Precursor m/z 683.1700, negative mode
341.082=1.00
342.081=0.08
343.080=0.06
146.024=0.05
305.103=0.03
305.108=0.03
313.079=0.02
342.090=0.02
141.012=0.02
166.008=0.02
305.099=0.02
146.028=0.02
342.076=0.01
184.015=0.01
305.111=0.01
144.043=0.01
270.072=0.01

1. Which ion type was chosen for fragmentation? [2M-H]-
2. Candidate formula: C17H15ClN4O2
3. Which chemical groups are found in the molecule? amide; phenol; benzene ring; aryl chloride
4. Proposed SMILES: O=C(Cc1ccc(O)cc1Cl)NCc1cn(-c2ccccc2)nn1
5. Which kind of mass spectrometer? Bruker timsTOF Pro 2
6. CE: 40 eV
7. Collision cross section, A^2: 239.6
